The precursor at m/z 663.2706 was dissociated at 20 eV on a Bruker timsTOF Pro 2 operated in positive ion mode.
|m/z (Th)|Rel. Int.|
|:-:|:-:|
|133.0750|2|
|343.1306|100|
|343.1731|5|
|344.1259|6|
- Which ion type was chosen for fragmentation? [2M+Na]+
- Anyone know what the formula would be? C16H21ClN4O
- SMILES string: Cn1c(CN2CCCC(O)CC2)nnc1-c1ccc(Cl)cc1
